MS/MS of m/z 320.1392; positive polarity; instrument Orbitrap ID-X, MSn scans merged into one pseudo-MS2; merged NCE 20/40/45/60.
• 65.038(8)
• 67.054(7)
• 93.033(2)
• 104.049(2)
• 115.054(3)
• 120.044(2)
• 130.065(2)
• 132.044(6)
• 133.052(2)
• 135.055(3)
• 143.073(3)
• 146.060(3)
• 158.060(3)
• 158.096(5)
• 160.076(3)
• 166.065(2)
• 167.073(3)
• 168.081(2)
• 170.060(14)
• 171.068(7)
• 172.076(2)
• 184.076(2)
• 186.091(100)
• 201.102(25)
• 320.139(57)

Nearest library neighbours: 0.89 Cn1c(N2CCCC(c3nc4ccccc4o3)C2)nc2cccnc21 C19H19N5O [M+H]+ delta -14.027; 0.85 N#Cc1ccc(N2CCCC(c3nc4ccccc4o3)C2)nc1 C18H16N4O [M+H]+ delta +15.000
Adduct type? [M+H]+
Mass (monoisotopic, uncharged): 319.1321
Possible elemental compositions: C19H17N3O2 (-0.5 ppm), C9H15F2N9O2 (+0.8 ppm), C14H18ClN7 (+2.2 ppm), C9H23F2N5OS2 (+2.2 ppm), C16H18FN3O3 (-4.1 ppm); 22 CHNOPSFCl formulas within 5 ppm
What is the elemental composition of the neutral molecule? C19H17N3O2
Report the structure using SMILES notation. c1ccc2oc(C3CCCN(c4nc5ccccc5o4)C3)nc2c1
